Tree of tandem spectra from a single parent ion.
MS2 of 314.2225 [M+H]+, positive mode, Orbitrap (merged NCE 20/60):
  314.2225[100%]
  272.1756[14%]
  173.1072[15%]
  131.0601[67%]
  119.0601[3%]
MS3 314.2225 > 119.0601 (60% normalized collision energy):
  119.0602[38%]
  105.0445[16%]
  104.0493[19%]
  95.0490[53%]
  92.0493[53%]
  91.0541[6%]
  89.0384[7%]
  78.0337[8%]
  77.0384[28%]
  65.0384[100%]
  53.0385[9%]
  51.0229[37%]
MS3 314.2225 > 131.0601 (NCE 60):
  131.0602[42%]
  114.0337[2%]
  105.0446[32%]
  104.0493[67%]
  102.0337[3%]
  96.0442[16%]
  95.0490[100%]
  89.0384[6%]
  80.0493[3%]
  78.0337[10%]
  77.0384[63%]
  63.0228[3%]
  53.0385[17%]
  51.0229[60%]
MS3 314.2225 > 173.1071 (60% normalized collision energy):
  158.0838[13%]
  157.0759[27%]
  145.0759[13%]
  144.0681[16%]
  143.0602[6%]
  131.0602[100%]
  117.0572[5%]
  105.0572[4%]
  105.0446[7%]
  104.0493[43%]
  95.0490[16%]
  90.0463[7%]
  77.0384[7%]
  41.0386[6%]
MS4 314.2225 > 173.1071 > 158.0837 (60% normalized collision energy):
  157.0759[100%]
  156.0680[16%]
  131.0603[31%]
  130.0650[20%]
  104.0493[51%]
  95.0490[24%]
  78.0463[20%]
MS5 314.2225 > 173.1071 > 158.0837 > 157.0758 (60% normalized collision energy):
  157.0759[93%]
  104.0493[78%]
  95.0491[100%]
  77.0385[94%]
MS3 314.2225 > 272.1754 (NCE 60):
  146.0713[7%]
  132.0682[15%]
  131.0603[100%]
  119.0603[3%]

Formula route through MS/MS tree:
C19H28N3O+ -(C12H21NO)-> C7H7N2+
C19H28N3O+ -(C11H21NO)-> C8H7N2+
C19H28N3O+ -(C8H15NO)-> C11H13N2+ -(CH3)-> C10H10N2+ -(H)-> C10H9N2+
C19H28N3O+ -(C3H6)-> C16H22N3O+
formula: C19H27N3O
smiles: CCCn1cnc2cc(CNC(=O)CCC3CCCC3)ccc21
name: 3-CYCLOPENTYL-N-[(1-PROPYL-1H-1,3-BENZODIAZOL-5-YL)METHYL]PROPANAMIDE
